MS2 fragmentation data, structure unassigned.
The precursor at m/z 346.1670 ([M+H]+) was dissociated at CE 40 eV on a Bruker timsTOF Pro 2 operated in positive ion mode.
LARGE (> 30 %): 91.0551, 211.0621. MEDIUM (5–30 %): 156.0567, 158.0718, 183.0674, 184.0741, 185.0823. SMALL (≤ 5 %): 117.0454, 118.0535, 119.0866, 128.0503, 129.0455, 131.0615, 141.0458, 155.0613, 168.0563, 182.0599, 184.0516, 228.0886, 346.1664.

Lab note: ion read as [M+H]+, so M = 346.1670 - 1.0073 = 345.1597 Da.
Of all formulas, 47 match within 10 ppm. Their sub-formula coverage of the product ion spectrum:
C17H20FN5O2 -1.1 ppm, 100%
C20H19N5O +2.2 ppm, 100%
C18H24N3O2P -2.6 ppm, 94%
C17H23N5OS -7.6 ppm, 100%
Candidate C20H19N5O preferred (+2.2 ppm, RDBE 14); candidates such as C17H20FN5O2 achieve the same coverage only with more heteroatom kinds.
Going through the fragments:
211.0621 C11H7N4O+, loss of C9H13N
185.0823 C10H9N4+, loss of C10H11NO
184.0516 C10H6N3O+, loss of C10H14N2
183.0674 C10H7N4+, loss of C10H13NO
158.0718 C9H8N3+, loss of C11H12N2O
156.0567 C9H6N3+, loss of C11H14N2O
91.0551 C7H7+, loss of C13H13N5O; benzyl/tropylium
Portions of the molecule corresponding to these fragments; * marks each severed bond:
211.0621 *C(=O)c1ccc(-n2ncc(C#N)c2N)cc1
185.0823 *c1ccc(-n2ncc(C#N)c2N)cc1
184.0516 *C(=O)c1ccc(-n2ncc(*)c2N)cc1
183.0674 *c1ccc(-n2ncc(C#N)c2N)cc1
It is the C20H19N5O compound drawn as O=C(NCC(C)c1ccccc1)c1ccc(-n2ncc(C#N)c2N)cc1.
